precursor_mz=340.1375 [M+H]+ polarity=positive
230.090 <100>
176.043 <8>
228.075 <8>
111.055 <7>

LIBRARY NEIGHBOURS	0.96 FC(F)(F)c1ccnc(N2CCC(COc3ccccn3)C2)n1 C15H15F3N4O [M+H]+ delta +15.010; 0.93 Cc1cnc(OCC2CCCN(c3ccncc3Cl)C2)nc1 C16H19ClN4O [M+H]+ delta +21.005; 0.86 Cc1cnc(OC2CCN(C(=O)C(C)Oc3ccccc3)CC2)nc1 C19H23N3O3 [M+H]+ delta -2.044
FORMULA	C15H16F3N5O
GROUPS	piperidine; pyrimidine; trifluoromethyl
SMILES	Cc1cnc(OC2CCN(c3nccc(C(F)(F)F)n3)CC2)nc1
INSTRUMENT	Orbitrap ID-X
COLLISION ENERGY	NCE 20
